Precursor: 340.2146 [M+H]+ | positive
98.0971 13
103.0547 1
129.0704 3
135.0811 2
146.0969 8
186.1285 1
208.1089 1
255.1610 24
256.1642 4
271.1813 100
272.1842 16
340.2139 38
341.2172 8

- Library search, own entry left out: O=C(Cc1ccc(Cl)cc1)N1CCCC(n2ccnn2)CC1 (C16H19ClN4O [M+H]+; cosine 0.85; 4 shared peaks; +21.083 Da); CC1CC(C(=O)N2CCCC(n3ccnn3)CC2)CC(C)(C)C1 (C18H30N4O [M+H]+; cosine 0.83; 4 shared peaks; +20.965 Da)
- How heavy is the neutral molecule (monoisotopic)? 339.2059
- Possible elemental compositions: C18H30ClN3O (-1.2 ppm), C19H25N5O (+4.2 ppm), C16H31F2NO2S (+8.7 ppm); 21 CHNOPSFCl formulas within 10 ppm
- What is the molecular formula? C19H25N5O
- Fragment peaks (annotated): 271.1813 C17H23N2O+; 255.1610 C15H19N4+; 146.0969 C10H12N+; 98.0971 C6H12N+
- Which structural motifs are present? amide, tertiary amine, benzene ring, piperidine
- Compound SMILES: C(=O)(NC1CC1)C(c1ccccc1)N1CCC(Cn2ccnn2)CC1
- MS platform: Bruker timsTOF Pro 2
- Collision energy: 20 eV
- Collision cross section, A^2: 186.1
